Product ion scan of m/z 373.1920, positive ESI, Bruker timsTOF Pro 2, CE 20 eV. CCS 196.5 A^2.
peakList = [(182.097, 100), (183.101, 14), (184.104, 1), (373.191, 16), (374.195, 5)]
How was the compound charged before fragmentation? [M+H]+. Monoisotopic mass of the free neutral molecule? 372.1838. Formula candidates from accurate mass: C24H24N2O2 (+2.5 ppm), C16H34ClO5P (+4.0 ppm), C19H30FO4P (-5.0 ppm); 70 CHNOPSFCl formulas within 10 ppm. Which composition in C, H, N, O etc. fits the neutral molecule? C24H24N2O2. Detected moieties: amide; benzene ring; pyridine. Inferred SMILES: Cc1ccc(C(NC(=O)COc2ccc3c(c2)CCC3)c2ccccn2)cc1.
